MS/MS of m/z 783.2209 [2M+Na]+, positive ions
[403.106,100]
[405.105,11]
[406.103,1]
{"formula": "C16H20N4O5S", "instrument": "Bruker timsTOF Pro 2", "collision_energy": "stepped 20/40/60 eV", "ccs": "259.3"}
